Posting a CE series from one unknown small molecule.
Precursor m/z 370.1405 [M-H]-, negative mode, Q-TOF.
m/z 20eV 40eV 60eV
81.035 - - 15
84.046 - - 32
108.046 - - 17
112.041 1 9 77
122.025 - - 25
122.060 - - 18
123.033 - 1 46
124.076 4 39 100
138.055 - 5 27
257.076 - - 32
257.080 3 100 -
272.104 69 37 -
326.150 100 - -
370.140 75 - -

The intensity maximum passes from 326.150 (C18H20N3O3-) at low energy to 124.076 (C7H10NO-) at high energy.
Assigned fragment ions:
326.150 C18H20N3O3-; 138.055 C7H8NO2-; 124.076 C7H10NO-; 123.033 C6H5NO2-; 122.060 C7H8NO-; 122.025 C6H4NO2-; 112.041 C5H6NO2-; 108.046 C6H6NO-
What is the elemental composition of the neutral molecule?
C19H21N3O5
Top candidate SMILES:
Cc1oc(CN(C)C(=O)C2CC(=O)N(Cc3ccccn3)C2)cc1C(=O)O
